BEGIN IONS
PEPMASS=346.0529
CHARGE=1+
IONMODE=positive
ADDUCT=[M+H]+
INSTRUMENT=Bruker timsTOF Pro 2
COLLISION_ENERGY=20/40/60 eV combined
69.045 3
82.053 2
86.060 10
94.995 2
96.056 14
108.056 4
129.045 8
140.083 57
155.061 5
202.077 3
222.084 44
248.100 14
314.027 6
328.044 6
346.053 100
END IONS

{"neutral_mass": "345.0453", "neutral_losses": "H2O (water) to 328.044; CH4O (methanol) to 314.027", "formula": "C12H15N3O5S2", "smiles": "COCCn1cc(NS(=O)(=O)c2cc(C)c(C(=O)O)s2)cn1", "name": "5-{[1-(2-methoxyethyl)-1H-pyrazol-4-yl]sulfamoyl}-3-methylthiophene-2-carboxylic acid"}
